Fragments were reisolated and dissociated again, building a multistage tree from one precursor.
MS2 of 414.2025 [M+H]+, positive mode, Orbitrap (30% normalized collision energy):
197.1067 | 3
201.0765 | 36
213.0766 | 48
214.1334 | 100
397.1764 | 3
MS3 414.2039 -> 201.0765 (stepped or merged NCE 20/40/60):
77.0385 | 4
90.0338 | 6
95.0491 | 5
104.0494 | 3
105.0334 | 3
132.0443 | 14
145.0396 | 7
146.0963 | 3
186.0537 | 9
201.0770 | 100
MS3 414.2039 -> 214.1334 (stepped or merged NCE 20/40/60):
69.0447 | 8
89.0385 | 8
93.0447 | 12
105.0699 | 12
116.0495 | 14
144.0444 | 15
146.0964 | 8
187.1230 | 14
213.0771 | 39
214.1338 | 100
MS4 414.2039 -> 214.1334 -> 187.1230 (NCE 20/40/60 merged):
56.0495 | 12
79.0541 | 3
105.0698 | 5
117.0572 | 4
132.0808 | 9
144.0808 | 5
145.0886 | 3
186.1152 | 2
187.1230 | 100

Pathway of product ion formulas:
C23H24N7O+ -(C13H15N3)-> C10H9N4O+
C23H24N7O+ -(C10H8N4O)-> C13H16N3+ -(CHN)-> C12H15N2+
formula	C23H23N7O
smiles	Cc1ccc(C)c(-n2ncc(NCc3nnc4n(C)c(=O)c5ccccc5n34)c2C)c1
